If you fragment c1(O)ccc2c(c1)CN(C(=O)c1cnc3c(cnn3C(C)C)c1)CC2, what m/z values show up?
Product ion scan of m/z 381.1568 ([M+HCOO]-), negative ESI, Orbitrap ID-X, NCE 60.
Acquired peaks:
{[44.9977] 69 / [119.0496] 100 (C8H7O-) / [144.0447] 6 (C9H6NO-) / [146.0605] 20 (C9H8NO-) / [160.0875] 4 (C9H10N3-) / [198.0552] 12 / [293.1025] 4 (C16H13N4O2-) / [335.1518] 5 (C19H19N4O2-)}
